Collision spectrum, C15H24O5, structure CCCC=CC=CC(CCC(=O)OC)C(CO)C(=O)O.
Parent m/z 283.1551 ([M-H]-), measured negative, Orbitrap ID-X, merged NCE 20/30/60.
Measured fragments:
strong (>30%): 73.0292 [C3H5O2-] 177.1281 [C12H17O-] 189.1279 [C13H17O-]
medium (5-30%): 41.0030 [C2HO-] 60.9928 81.0343 [C5H5O-] 106.0422 [C7H6O-] 135.1178 [C10H15-] 163.1491 [C12H19-] 207.1383 [C13H19O2-] 221.1176 [C13H17O3-] 221.1538 [C14H21O2-] 283.1537 [C15H23O5-]
weak (<5%): 95.0500 [C6H7O-] 107.0498 [C7H7O-] 149.0970 [C10H13O-] 235.1332 [C14H19O3-] 251.1276 [C14H19O4-] 253.1431 [C14H21O4-]
